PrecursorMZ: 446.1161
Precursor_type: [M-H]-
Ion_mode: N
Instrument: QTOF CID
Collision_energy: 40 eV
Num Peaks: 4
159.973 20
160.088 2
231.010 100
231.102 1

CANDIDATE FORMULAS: C14H28Cl2F4N3O2P (+0.3 ppm), C12H25Cl2FN9O2P (+0.9 ppm), C21H23Cl2N5O2 (+1.1 ppm), C12H23F5N3O7P (+8.9 ppm); 262 CHNOPSFCl formulas within 10 ppm
FORMULA: C21H23Cl2N5O2
SMILES: Cc1cc2nc(C)c(CCC(=O)N(C)CC(=O)Nc3ccc(Cl)c(Cl)c3)c(C)n2n1
